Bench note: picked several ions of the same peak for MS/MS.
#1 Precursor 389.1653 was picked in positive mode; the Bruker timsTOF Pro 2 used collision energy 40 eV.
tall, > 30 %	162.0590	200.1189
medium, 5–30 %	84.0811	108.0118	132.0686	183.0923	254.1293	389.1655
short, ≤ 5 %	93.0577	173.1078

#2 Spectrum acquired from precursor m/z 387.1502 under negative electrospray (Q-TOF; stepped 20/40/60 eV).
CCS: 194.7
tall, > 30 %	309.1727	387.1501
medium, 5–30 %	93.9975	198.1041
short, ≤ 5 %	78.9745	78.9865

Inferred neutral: 388.1580 from 389.1653 as [M+H]+, 388.1575 from 387.1502 as [M-H]-
What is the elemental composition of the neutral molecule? C19H24N4O3S
Which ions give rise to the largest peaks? from the [M-H]- precursor, 309.1727 C18H21N4O-, 198.1041 C12H12N3-, 93.9975 CH4NO2S-, 78.9865 CH3O2S-, 78.9745 HNO2S-
What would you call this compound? 1-methanesulfonyl-N-{2-phenyl-2H,4H,5H,6H-cyclopenta[c]pyrazol-3-yl}piperidine-4-carboxamide
Structure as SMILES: CS(=O)(=O)N1CCC(C(=O)Nc2c3c(nn2-c2ccccc2)CCC3)CC1
